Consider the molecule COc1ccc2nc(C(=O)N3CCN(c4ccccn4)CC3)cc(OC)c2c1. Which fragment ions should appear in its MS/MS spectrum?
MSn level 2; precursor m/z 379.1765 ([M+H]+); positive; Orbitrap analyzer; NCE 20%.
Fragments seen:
(379.1767 100%) [C21H23N4O3+] (259.1081 17%) [C14H15N2O3+] (361.1660 6%) [C21H21N4O2+] (206.0814 5%) (121.0760 5%) [C7H9N2+] (234.0765 3%)
